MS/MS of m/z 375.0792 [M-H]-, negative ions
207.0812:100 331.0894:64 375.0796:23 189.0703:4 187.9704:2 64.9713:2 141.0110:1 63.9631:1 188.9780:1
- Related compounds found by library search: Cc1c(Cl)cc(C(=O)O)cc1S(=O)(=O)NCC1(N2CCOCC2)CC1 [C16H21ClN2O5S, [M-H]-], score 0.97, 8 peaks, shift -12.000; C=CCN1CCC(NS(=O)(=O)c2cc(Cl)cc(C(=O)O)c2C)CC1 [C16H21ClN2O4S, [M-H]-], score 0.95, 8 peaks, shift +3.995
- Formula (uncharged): C15H21ClN2O5S
- Which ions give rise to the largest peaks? 331.0894 C14H20ClN2O3S-, 207.0812 C7H15N2O3S-, 189.0703 C7H13N2O2S-
- Resolved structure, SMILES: Cc1c(C(=O)O)cc(Cl)cc1S(=O)(=O)NC(C)CN1CCOCC1
- MS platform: Bruker timsTOF Pro 2
- CE: 20/40/60 eV combined
- CCS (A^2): 179.7
